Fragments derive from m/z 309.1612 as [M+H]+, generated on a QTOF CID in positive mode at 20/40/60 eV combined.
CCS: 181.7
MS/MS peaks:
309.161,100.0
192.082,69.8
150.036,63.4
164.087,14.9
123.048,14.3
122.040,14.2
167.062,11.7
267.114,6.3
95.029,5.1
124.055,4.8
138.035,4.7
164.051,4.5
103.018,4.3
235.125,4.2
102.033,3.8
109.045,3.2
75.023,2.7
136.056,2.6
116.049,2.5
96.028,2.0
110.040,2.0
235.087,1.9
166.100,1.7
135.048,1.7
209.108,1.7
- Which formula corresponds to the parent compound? C16H21FN2O3
- Structure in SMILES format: COC(=O)CC(C)NC(=O)c1ccc(N2CCCC2)c(F)c1
- Known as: methyl 3-{[3-fluoro-4-(pyrrolidin-1-yl)phenyl]formamido}butanoate
